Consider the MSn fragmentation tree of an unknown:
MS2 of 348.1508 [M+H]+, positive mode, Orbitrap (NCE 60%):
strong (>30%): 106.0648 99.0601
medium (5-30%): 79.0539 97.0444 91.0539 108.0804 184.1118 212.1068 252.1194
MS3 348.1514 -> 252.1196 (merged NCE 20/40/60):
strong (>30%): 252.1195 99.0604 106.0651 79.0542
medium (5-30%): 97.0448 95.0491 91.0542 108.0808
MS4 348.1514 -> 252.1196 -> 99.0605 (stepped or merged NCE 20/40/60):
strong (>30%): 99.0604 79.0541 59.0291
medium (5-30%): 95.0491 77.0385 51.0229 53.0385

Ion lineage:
C18H20F2N3O2+ -(C4H4N2O)-> C14H16F2NO+ -(C8H8FNO)-> C6H8F+
What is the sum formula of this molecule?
C18H19F2N3O2
SMILES:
O=C(Nc1cccc(Cn2cccnc2=O)c1)C1CCCC(F)(F)C1
